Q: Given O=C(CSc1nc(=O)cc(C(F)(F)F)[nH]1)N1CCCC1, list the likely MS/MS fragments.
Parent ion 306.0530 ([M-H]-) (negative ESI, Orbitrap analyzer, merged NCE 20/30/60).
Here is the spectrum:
ms2 = [(41.9980,5),(57.9750,12),(92.9950,2),(160.9959,15),(163.0114,28),(166.9775,16),(206.9835,35),(207.9914,11),(234.9786,100),(306.0518,68)]
